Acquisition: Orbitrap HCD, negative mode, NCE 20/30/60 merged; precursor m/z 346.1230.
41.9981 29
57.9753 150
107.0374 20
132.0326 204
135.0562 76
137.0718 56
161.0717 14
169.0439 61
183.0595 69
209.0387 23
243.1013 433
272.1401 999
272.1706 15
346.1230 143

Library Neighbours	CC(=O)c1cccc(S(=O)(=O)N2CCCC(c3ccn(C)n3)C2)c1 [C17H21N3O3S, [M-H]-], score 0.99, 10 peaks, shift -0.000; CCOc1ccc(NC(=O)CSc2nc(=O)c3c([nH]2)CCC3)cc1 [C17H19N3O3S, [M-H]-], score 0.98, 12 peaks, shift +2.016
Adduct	[M-H]-
Candidate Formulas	C17H21N3O3S (-0.2 ppm), C15H23FNO5P (+1.4 ppm), C25H17NO (-2.1 ppm), C11H22N7O2PS (+2.7 ppm), C10H24ClFN5O3P (+3.9 ppm); 37 CHNOPSFCl formulas within 5 ppm
Formula	C17H21N3O3S
Fragments	183.0595 C8H11N2OS-; 169.0439 C7H9N2OS-; 137.0718 C7H9N2O-; 135.0562 C7H7N2O-; 57.9753 CNS-
Rdbe	9
Groups	amide, thioether, benzene ring, pyrimidine
Smiles	CCCc1cc(=O)nc(SCC(=O)Nc2ccc(OCC)cc2)[nH]1
